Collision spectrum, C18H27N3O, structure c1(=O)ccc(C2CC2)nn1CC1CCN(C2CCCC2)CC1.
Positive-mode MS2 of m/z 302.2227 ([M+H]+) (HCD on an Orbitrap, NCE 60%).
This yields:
69.0695	10
91.0539	3
98.0960	100
137.0707	7
149.0708	4
166.1589	31
